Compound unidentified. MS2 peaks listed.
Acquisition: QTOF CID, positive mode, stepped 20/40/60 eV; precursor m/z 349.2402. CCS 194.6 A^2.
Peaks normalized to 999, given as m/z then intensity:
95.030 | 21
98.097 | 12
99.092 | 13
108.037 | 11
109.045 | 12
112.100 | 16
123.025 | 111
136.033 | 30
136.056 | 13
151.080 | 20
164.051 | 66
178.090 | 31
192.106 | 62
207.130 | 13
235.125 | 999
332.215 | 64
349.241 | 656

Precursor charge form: [M+H]+. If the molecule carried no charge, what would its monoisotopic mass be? 348.2325. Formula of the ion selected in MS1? C19H30FN4O+. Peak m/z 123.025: C7H4FO+. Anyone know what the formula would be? C19H29FN4O. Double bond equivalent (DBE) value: 7. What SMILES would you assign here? C1CN(CC)CCN1c1ccc(C(=O)N2CCCCC2CN)cc1F. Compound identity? 1-{1-[4-(4-ethylpiperazin-1-yl)-3-fluorobenzoyl]piperidin-2-yl}methanamine.
